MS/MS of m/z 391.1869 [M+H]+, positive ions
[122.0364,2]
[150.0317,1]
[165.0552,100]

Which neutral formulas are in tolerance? C20H26N2O6 (+1.4 ppm), C12H30N4O8S (+3.0 ppm), C19H31ClO6 (-3.3 ppm), C18H31FN2O2S2 (-3.8 ppm), C16H22N8O4 (+8.3 ppm); 102 CHNOPSFCl formulas within 10 ppm. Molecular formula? C20H26N2O6. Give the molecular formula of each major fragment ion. 165.0552 C9H9O3+. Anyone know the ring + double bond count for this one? 9. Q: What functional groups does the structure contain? carboxylic acid, amide, methoxy, benzene ring, piperidine. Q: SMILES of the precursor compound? COc1cc(OC)ccc1C(=O)N1CCC(NC(=O)C2(C(=O)O)CCC2)CC1. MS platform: Bruker timsTOF Pro 2. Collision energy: 40 eV. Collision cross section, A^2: 199.6.
